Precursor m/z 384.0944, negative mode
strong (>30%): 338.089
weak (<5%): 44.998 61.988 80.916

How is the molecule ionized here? [M+HCOO]-
Monoisotopic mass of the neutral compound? 339.0963
Determine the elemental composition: C16H21NO3S2
Which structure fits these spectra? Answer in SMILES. CC(C)CS(=O)(=O)NCc1ccc(C(O)c2ccccc2)s1
Instrument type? Orbitrap ID-X
Energy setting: 15% (normalized)
